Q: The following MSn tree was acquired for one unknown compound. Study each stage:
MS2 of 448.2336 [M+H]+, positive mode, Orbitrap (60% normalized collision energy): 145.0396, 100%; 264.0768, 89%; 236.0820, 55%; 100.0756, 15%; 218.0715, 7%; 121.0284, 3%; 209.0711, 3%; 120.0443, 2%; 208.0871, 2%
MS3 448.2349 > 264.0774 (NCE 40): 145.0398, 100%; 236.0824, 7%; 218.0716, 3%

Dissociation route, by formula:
C25H30N5O3+ -(C10H20N2O)-> C15H10N3O2+
{"formula": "C25H29N5O3", "smiles": "O=C(Nc1cccc(C(=O)N2CCCC(CN3CCOCC3)C2)c1)c1ccc2nc[nH]c2c1"}
